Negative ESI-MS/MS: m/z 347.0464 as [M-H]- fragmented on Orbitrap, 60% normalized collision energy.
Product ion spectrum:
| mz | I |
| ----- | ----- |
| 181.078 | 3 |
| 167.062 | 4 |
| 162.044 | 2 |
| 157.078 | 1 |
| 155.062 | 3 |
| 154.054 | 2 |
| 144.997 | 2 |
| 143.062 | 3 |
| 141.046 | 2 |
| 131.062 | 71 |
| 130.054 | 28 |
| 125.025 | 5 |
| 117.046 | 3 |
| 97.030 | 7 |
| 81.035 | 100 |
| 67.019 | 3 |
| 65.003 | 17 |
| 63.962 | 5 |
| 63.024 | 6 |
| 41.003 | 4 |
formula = C14H12N4O5S
smiles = Cc1oc(C(=O)O)cc1S(=O)(=O)Nc1ccccc1-n1ccnn1
